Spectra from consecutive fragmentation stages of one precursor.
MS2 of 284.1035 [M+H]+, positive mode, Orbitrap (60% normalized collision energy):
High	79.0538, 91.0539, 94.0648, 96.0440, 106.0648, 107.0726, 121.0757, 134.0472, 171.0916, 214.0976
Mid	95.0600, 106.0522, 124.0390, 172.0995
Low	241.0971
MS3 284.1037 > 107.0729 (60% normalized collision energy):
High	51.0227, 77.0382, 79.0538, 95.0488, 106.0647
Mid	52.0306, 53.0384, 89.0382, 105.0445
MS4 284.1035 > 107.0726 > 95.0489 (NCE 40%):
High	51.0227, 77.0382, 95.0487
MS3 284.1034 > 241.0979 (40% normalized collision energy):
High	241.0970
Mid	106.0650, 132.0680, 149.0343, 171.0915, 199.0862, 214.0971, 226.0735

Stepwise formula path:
C15H14N3O3+ -(CHNO)-> C14H13N2O2+
formula	C15H13N3O3
smiles	Cc1ccc(-n2c(-c3ccc(O)cc3O)n[nH]c2=O)cc1
